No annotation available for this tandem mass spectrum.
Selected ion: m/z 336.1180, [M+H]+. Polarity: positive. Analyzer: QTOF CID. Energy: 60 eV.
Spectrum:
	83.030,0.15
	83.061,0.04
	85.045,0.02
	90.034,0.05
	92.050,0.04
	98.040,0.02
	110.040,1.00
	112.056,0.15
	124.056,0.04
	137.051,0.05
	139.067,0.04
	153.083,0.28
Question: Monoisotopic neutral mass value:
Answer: 335.1104
Question: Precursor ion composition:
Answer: C16H19FN3O2S+
Question: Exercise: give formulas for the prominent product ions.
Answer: 153.083 C8H10FN2+; 137.051 C7H6FN2+; 112.056 C6H7FN+; 110.040 C6H5FN+; 90.034 C6H4N+
Question: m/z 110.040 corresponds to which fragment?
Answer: C6H5FN+
Question: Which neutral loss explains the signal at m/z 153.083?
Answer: C8H9NO2S
Question: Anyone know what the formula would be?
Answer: C16H18FN3O2S
Question: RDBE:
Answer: 9
Question: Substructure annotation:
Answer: tertiary amine; sulfonamide; benzene ring; pyridine; piperazine; aryl fluoride
Question: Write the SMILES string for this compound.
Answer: O=S(=O)(c1ccccc1)N1CCN(Cc2cncc(F)c2)CC1
